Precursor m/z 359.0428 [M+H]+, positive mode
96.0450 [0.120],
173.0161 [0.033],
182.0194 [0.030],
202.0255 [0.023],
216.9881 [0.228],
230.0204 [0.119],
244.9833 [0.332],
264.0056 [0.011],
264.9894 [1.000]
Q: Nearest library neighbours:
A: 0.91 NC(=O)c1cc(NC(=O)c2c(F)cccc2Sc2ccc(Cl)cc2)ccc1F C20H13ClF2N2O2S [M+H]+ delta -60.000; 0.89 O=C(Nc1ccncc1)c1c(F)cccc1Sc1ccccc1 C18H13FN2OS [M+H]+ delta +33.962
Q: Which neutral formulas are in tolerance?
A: C23H9ClF2 (-1.6 ppm), C18H12ClFN2OS (+3.4 ppm), C9H15ClF4N2O4S (-6.1 ppm), C9H12ClFN4O8 (+7.7 ppm), C9H11F5O9 (+8.9 ppm); 165 CHNOPSFCl formulas within 10 ppm
Q: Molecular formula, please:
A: C18H12ClFN2OS
Q: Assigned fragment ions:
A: 264.9894 C13H7ClFOS+, 244.9833 C13H6ClOS+
Q: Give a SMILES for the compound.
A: S(c1ccc(Cl)cc1)c1cccc(F)c1C(=O)Nc1ccncc1
Q: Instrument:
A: Bruker timsTOF Pro 2
Q: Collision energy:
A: 40 eV
Q: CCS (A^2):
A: 179.6
